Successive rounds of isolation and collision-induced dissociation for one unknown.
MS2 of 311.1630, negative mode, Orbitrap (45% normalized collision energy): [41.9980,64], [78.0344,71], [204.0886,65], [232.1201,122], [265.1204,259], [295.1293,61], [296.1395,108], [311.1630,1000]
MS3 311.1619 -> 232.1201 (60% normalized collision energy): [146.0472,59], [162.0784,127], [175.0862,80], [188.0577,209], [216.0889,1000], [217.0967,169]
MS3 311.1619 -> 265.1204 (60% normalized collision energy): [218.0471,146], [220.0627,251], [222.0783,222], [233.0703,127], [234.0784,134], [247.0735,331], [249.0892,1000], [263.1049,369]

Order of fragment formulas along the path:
C16H19N6O- -(C5H5N)-> C11H14N5O-
C16H19N6O- -(C2H6O)-> C14H13N6-
The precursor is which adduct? [M-H]-. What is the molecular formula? C16H20N6O. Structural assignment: CN(C)c1nc(N2CCCC2)ncc1NC(=O)c1cccnc1.
